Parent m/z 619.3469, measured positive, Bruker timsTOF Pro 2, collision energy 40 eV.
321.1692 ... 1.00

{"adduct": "[2M+Na]+", "neutral_mass": "298.1794", "formula": "C17H22N4O", "precursor_ion": "C34H44N8NaO2+", "fragments": "321.1692 C17H22N4NaO+"}
